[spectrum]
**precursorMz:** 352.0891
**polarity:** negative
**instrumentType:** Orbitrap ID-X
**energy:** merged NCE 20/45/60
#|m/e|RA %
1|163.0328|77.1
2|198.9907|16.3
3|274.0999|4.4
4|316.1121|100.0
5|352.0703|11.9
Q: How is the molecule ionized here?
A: [M+Cl]-
Q: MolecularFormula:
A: C16H19N3O2S
Q: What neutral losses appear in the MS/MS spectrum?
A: ClH (hydrogen chloride) to 316.1121
Q: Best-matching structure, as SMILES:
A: CC(=O)N1CCC(C(=O)Nc2nc3c(C)cccc3s2)CC1
